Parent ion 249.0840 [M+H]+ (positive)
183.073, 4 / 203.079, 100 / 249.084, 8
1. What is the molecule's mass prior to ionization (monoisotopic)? 248.0773
2. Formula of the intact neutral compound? C10H11F3N2O2
3. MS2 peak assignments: 203.079 C9H10F3N2+; 183.073 C9H9F2N2+
4. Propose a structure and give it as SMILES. CC(C(=O)O)n1nc(C(F)(F)F)c2c1CCC2
5. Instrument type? Orbitrap ID-X
6. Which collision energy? NCE 30%
